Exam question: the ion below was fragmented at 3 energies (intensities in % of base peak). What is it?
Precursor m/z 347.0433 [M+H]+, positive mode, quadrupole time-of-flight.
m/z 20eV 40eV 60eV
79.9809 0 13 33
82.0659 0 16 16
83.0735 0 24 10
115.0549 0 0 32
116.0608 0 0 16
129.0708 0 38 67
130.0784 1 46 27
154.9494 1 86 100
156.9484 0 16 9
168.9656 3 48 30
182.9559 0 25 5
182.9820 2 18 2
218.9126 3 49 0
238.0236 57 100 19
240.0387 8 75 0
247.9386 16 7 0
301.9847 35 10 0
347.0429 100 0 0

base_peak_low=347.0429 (C13H20BrN2O2S+); base_peak_high=154.9494 (C6H4Br+)
Formula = C13H19BrN2O2S
Smiles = CCNS(=O)(=O)N1CCC(c2ccc(Br)cc2)CC1
